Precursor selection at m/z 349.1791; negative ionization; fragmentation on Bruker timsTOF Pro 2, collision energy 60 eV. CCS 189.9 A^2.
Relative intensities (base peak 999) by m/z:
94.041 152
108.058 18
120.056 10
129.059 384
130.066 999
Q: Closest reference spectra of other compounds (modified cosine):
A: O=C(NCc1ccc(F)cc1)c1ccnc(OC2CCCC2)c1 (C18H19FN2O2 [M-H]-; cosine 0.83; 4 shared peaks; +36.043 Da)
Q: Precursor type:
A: [M-H]-
Q: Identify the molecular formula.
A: C19H22N6O
Q: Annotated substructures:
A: urea, benzene ring, indole, piperazine
Q: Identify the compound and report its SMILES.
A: O=C(NCCc1cc2ccccc2[nH]1)N1CCN(c2cccnn2)CC1
